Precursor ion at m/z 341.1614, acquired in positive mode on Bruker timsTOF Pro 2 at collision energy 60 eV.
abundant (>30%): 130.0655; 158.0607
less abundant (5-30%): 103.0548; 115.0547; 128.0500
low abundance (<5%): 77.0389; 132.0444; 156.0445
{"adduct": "[M+H]+", "precursor_ion": "C18H21N4O3+", "diagnostic_ions": "77.0389 = phenyl", "formula": "C18H20N4O3", "groups": "phenol, secondary amine, benzene ring, pyridine", "smiles": "Cc1noc(C2CCC(CNCc3cc4ccccc4nc3O)O2)n1", "name": "3-[({[(2R,5S)-5-(3-methyl-1,2,4-oxadiazol-5-yl)oxolan-2-yl]methyl}amino)methyl]quinolin-2-ol"}
